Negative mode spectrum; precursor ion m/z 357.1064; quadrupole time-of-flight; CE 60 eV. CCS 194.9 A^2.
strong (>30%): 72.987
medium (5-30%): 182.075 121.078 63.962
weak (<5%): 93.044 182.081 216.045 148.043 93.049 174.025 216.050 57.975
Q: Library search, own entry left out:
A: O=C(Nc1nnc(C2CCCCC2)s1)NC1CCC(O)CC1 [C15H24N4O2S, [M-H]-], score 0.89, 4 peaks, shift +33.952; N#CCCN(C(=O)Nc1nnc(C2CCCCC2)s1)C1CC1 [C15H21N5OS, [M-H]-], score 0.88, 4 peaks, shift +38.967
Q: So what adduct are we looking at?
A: [M-H]-
Q: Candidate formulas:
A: C21H20ClFO2 (+0.3 ppm), C14H22N4O3S2 (+1.0 ppm), C20H23O2PS (-5.5 ppm), C14H16F6N2O2 (+5.8 ppm), C12H13F3N8O2 (+6.5 ppm); 100 CHNOPSFCl formulas within 10 ppm
Q: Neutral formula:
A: C14H22N4O3S2
Q: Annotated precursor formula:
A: C14H21N4O3S2-
Q: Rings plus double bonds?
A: 6
Q: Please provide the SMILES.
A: O=C(Nc1nnc(C2CCCCC2)s1)NC1CCS(=O)(=O)CC1
